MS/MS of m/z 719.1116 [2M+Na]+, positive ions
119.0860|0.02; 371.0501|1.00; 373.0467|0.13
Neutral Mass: 348.0602
Formula: C16H16N2O3S2
Smiles: Cc1cc(C)cc(CS(=O)(=O)Cc2noc(-c3ccsc3)n2)c1
Instrument: Bruker timsTOF Pro 2
Collision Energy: 40 eV
Ccs: 254.7
